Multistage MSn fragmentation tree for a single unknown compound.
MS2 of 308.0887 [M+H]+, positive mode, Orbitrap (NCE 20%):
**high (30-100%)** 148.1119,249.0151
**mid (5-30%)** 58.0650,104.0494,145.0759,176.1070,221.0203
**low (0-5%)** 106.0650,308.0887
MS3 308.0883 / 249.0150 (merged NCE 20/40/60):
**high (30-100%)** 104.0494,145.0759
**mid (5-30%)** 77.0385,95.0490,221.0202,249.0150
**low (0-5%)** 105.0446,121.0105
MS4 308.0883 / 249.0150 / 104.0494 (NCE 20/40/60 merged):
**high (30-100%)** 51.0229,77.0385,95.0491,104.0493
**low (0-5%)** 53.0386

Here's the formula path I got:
C14H18N3OS2+, minus C3H9N gives C11H9N2OS2+, minus C4H3NOS2 gives C7H6N+
1. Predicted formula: C14H17N3OS2
2. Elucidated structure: Cc1nnc(SC(C(=O)NC(C)C)c2ccccc2)s1
